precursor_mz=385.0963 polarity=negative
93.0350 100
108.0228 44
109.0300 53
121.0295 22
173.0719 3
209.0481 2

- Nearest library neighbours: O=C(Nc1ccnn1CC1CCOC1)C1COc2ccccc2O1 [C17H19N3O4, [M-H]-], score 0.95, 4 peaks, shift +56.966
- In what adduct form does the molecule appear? [M-H]-
- Formulas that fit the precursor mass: C20H19ClN2O4 (+0.6 ppm), C12H23ClN4O6S (+2.3 ppm), C21H22O3S2 (+6.6 ppm), C15H25ClF2N2OS2 (-7.5 ppm); 173 CHNOPSFCl formulas within 10 ppm
- Formula: C20H19ClN2O4
- Label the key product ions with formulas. 173.0719 C10H9N2O-, 121.0295 C7H5O2-, 109.0300 C6H5O2-, 93.0350 C6H5O-
- SMILES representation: CC1Oc2ccccc2OC1C(=O)Nc1ccc(N2CCCC2=O)c(Cl)c1
- MS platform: Bruker timsTOF Pro 2
- Which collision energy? 60 eV
- Collision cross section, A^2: 200.1
